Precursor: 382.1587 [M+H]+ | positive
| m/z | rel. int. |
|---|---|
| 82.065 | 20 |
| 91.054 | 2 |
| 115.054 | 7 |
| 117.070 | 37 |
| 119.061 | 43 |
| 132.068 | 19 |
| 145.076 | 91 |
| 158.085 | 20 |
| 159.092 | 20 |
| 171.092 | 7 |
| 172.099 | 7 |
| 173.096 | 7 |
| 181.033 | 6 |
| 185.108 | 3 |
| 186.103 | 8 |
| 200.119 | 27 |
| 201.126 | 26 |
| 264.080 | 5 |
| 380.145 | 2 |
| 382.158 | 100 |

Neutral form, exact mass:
381.1511
Candidate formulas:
C15H22F3N3O5 (+0.7 ppm), C21H23N3O2S (+0.9 ppm), C9H23F3N7O4P (+3.4 ppm), C14H20FN9OS (+4.9 ppm), C14H25F5NO3P (+5.8 ppm); 92 CHNOPSFCl formulas within 10 ppm
What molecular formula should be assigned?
C21H23N3O2S
Major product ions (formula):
145.076 C9H9N2+; 119.061 C7H7N2+; 117.070 C9H9+
Assigned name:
2-[1-(2,3-dihydro-1H-indene-5-sulfonyl)piperidin-4-yl]-1H-1,3-benzodiazole
Q: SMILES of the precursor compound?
N1(S(=O)(=O)c2ccc3c(c2)CCC3)CCC(c2nc3ccccc3[nH]2)CC1
Instrument:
Bruker timsTOF Pro 2
Collision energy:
40 eV
CCS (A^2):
193.5
